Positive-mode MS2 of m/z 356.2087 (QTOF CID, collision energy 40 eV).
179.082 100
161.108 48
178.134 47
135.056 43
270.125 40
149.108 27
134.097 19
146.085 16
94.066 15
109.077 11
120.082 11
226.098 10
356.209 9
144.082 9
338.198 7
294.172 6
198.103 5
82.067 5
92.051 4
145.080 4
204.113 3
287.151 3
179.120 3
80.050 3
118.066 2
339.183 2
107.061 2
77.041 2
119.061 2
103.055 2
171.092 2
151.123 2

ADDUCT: [M+H]+
FORMULA: C19H25N5O2
RDBE: 10
SMILES: CC1Cc2c(C(=O)N3CCc4nc(C(C)C)ncc4C3)n[nH]c2C(C)O1
